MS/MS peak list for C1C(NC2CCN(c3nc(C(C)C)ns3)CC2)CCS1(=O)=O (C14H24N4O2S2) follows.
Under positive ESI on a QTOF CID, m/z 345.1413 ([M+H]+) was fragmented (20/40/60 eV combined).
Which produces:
**Major (>30%)** 156.0594 [C6H10N3S+] / 210.1065 [C10H16N3S+] / 345.1417 [C14H25N4O2S2+]
**Moderate (5-30%)** 87.0014 [C2H3N2S+] / 102.0373 [C4H8NS+] / 109.0768 [C6H9N2+] / 114.0374 [C5H8NS+] / 141.0484 [C6H9N2S+]
**Minor (<5%)** 82.0654 [C5H8N+] / 87.0263 / 108.0684 [C6H8N2+] / 158.0563 / 182.0751 [C8H12N3S+] / 212.1034
